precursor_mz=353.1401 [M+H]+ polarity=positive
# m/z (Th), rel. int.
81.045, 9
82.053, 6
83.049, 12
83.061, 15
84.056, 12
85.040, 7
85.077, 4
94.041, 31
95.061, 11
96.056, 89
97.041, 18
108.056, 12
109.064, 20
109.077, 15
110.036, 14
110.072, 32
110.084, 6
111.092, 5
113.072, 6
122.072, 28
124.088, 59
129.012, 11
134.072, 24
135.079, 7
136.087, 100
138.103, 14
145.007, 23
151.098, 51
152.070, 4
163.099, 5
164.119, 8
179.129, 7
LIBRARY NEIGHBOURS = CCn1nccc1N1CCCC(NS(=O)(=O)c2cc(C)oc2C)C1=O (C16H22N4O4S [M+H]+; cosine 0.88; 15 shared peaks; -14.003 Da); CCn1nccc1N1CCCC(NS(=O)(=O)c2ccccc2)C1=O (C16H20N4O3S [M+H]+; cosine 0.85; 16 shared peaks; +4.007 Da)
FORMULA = C14H20N6O3S
FRAGMENTS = 136.087 C7H10N3+; 124.088 C6H10N3+; 96.056 C4H6N3+
SMILES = CCn1nccc1N1CCCC(NS(=O)(=O)c2ccnn2C)C1=O
INSTRUMENT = Bruker timsTOF Pro 2
COLLISION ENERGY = 60 eV
CCS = 177.7
